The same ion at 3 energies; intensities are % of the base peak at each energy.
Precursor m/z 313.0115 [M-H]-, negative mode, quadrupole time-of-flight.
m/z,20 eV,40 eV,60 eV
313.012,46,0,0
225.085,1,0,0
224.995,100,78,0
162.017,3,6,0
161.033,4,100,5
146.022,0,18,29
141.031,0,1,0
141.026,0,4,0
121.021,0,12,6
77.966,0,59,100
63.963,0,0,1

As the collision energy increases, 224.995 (C6H4F3N2O2S-) gives way to 77.966 (NO2S-) as the dominant ion.
Anyone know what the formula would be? C9H9F3N2O5S
Putative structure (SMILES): O=C(O)C(O)CNS(=O)(=O)c1cccnc1C(F)(F)F
